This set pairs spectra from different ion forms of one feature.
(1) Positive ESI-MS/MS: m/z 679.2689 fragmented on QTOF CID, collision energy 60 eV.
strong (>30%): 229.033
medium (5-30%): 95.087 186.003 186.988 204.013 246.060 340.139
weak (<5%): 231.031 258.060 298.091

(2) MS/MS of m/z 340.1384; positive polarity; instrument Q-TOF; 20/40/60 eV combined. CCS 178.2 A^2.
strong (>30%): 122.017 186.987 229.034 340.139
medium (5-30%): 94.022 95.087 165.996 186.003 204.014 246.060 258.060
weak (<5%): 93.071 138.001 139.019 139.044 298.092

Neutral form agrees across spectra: 339.1308 from 679.2689 as [2M+H]+; 339.1311 from 340.1384 as [M+H]+.
Top-ranked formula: C17H22FNO3S. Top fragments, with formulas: from the [M+H]+ precursor, 246.060 C10H13FNO3S+, 229.034 C10H10FO3S+, 186.987 C7H4FO3S+, 122.017 C7H3FO+, 95.087 C7H11+. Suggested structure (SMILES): CC(C)S(=O)(=O)c1ccc(F)c(C(=O)NCC2CC=CCC2)c1.
